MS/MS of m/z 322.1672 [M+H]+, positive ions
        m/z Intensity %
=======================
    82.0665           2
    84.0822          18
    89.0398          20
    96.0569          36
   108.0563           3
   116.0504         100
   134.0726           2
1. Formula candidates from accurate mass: C7H22ClF2N9O (-1.5 ppm), C10H21ClFN9 (+2.1 ppm), C18H19N5O (+3.0 ppm), C18H27NS2 (+4.5 ppm), C14H25ClFN3O2 (-6.3 ppm); 25 CHNOPSFCl formulas within 10 ppm
2. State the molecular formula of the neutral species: C18H19N5O
3. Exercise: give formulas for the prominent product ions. 116.0504 C8H6N+; 108.0563 C5H6N3+; 96.0569 C4H6N3+; 89.0398 C7H5+; 84.0822 C5H10N+
4. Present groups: amide; nitrile; benzene ring; piperidine
5. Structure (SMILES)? N#Cc1ccc(CC(=O)N2CCC(Nc3cccnn3)CC2)cc1
6. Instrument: Bruker timsTOF Pro 2
7. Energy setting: 60 eV
8. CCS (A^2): 171.2
